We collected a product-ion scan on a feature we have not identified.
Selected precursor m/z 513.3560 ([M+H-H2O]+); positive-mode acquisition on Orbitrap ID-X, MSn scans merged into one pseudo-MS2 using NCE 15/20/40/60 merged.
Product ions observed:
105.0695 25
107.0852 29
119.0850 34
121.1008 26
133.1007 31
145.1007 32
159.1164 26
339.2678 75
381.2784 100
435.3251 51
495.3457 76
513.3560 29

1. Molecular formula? C32H50O6
2. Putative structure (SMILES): CC1(C)C(=O)CCC2(C)C1CCC1(C)C2C(O)CC2=C3C(C)CC(C(OC(C)=O)C(C)(C)O)OC3CC21C
3. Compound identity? Alisol F 24-acetate
4. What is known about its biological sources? Phellodendron amurense
